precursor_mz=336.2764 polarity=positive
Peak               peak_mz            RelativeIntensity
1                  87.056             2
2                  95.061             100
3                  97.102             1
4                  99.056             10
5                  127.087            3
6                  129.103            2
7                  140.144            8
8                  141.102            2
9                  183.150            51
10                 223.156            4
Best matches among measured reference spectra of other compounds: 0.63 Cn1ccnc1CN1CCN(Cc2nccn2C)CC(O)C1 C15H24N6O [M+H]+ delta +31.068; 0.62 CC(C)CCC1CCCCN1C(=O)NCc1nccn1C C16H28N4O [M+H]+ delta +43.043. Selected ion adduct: [M+H]+. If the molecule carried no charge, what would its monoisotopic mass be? 335.2685. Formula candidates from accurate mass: C15H34FN5O2 (-1.6 ppm), C18H33N5O (+1.8 ppm), C17H37NO5 (+5.8 ppm), C15H37N5OS (-8.2 ppm), C18H38FNOS (+9.9 ppm); 7 CHNOPSFCl formulas within 10 ppm. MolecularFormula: C18H33N5O. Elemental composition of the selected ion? C18H34N5O+. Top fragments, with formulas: 183.150 C10H19N2O+, 99.056 C4H7N2O+, 95.061 C5H7N2+. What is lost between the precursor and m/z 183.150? C8H15N3. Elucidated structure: CCCN(Cc1cnn(C)c1)C(=O)NCCN1CC(C)CC(C)C1. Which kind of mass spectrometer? Bruker timsTOF Pro 2. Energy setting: 40 eV. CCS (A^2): 186.4.
